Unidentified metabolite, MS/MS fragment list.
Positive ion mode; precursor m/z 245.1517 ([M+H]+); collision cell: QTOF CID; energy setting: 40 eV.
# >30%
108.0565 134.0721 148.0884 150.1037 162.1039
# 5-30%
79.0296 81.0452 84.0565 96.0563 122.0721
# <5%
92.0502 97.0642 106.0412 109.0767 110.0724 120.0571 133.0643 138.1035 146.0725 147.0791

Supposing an [M+H]+ ion, M works out to 245.1517 - 1.0073 = 244.1444 Da.
Even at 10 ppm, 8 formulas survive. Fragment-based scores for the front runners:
C9H17FN6O -1.5 ppm, 39%
C12H16N6 +3.2 ppm, 100%
C11H21ClN4 -4.3 ppm, 10%
Fragment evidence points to C12H16N6; deviation +3.2 ppm, 8 rings plus double bonds.
Annotated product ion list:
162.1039 C9H12N3+, loss of C3H5N3
150.1037 C8H12N3+, loss of C4H5N3
148.0884 C8H10N3+, loss of C4H7N3
134.0721 C7H8N3+, loss of C5H9N3
122.0721 C6H8N3+, loss of C6H9N3
108.0565 C5H6N3+, loss of C7H11N3
96.0563 C4H6N3+, loss of C8H11N3
Bond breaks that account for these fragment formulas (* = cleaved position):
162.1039 *C1CCCCN1c1ncccn1
148.0884 *CCCCN(*)c1ncccn1
134.0721 *CCCN(*)c1ncccn1
96.0563 *C(*)c1n[nH]c(C)n1
This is 2-[2-(5-methyl-1H-1,2,4-triazol-3-yl)piperidin-1-yl]pyrimidine (C12H16N6): Cc1nc(C2CCCCN2c2ncccn2)n[nH]1
